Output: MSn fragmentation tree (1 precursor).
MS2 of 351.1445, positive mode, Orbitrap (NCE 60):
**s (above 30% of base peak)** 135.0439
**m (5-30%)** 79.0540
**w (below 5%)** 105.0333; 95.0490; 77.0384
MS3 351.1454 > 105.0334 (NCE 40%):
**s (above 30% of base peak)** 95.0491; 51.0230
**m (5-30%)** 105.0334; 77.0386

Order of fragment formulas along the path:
C19H19N4O3+ -(C12H14N4O2)-> C7H5O+
Question: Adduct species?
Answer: [M+H]+
Question: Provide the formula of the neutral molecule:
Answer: C19H18N4O3
Question: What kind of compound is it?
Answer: Pyrimidines and pyrimidine derivatives
Question: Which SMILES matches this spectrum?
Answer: COc1cccc(-c2cc(NCc3ccc4c(c3)OCO4)nc(N)n2)c1
